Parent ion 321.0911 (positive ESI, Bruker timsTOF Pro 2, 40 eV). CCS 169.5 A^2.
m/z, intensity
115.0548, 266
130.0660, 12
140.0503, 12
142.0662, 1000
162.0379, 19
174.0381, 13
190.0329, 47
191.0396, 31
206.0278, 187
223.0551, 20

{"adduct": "[M+H]+", "formula": "C15H16N2O4S", "fragments": "206.0278 C10H8NO2S+; 190.0329 C10H8NOS+; 142.0662 C10H8N+", "rdbe": "9", "smiles": "Cc1cnc2c(S(=O)(=O)NC3CC(C(=O)O)C3)cccc2c1"}
